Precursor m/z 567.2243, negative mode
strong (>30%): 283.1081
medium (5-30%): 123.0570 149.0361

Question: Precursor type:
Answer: [2M-H]-
Question: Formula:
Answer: C16H16N2O3
Question: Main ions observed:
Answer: 283.1081 C16H15N2O3-, 149.0361 C7H5N2O2-, 123.0570 C6H7N2O-
Question: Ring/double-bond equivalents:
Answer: 10
Question: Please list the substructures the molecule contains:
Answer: amide; benzene ring; pyridine
Question: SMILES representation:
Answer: O=C(NCc1cncc(O)c1)C1OCCc2ccccc21
Question: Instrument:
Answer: Bruker timsTOF Pro 2
Question: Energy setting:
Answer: stepped 20/40/60 eV
Question: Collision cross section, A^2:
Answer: 237.9
